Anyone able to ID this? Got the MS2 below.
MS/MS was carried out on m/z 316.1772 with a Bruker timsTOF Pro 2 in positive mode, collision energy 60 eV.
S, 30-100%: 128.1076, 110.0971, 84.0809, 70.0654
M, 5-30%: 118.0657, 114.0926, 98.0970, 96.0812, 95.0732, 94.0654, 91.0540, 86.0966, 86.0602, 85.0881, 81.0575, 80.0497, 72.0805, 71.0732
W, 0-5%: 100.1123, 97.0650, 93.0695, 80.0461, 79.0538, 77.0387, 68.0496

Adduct [M+H]+ -> M = 316.1772 - 1.0073 = 315.1699 Da
Note: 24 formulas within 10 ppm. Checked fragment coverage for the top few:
C16H21N5O2 +1.3 ppm, 100%
C13H22FN5O3 -2.4 ppm, 100%
C14H26N3O3P -4.0 ppm, 100%
C13H25N5O2S -9.4 ppm, 100%
C16H26FNO2S +9.8 ppm, 100%
NOTE: C16H21N5O2 and C13H22FN5O3 tie on coverage -> reporting C16H21N5O2 (+1.3 ppm, RDBE 9)
Candidate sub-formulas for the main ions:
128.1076 C7H14NO+, loss of C9H8N4O
110.0971 C7H12N+, loss of C9H10N4O2
86.0602 C4H8NO+, loss of C12H14N4O
85.0881 C5H11N+, loss of C11H11N4O2
84.0809 C5H10N+, loss of C11H12N4O2
71.0732 C4H9N+, loss of C12H13N4O2
70.0654 C4H8N+, loss of C12H14N4O2
Top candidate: 1-(2,6-dimethylmorpholin-4-yl)-2-[5-(4-methylphenyl)-2H-1,2,3,4-tetrazol-2-yl]ethan-1-one, C16H21N5O2, SMILES Cc1ccc(-c2nnn(CC(=O)N3CC(C)OC(C)C3)n2)cc1
